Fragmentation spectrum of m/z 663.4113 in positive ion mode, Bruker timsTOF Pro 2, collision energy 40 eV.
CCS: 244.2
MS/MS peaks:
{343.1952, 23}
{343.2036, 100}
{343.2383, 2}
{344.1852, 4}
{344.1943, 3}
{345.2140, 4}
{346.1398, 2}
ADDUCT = [2M+Na]+
FORMULA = C18H28N2O3
